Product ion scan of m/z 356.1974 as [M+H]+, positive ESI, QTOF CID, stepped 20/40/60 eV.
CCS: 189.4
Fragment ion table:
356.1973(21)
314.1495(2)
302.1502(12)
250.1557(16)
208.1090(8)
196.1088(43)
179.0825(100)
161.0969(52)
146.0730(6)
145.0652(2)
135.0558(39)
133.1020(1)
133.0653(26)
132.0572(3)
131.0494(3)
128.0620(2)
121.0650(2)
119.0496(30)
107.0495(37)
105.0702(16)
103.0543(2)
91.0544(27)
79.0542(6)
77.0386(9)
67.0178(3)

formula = C20H25N3O3
smiles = CC1Cc2c(C(=O)NCc3ccccc3OCC3CC3)n[nH]c2C(C)O1
